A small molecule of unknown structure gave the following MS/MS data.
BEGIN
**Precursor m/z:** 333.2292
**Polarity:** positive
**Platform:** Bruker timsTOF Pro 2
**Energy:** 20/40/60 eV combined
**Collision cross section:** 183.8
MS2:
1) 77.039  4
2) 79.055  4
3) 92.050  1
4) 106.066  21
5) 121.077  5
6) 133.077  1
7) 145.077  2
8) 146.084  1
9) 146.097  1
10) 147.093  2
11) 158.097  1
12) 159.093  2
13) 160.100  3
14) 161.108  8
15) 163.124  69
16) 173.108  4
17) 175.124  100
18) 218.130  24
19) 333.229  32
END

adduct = [M+H]+
neutral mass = 332.2212
precursor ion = C18H29N4O2+
formula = C18H28N4O2
rdbe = 7
groups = alcohol, aniline nitrogen, urea, pyridine, pyrrolidine
smiles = Cc1ccc(CNC(=O)NCC2CCC(O)C2)c(N2CCCC2)n1
